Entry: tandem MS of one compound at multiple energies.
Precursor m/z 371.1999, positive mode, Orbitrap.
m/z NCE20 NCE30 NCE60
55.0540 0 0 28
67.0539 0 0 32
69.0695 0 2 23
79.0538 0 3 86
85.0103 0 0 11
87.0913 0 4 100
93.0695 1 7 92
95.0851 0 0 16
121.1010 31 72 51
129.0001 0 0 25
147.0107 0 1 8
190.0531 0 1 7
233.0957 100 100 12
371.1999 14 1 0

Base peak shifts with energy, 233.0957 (C9H17N2O3S+) first, then 87.0913 (C4H11N2+) at the top of the ramp.
adduct	[M+H]+
formula	C18H30N2O4S
smiles	O=C(CCC1CCCCC1)N1CCN(C(=O)C2CCS(=O)(=O)C2)CC1
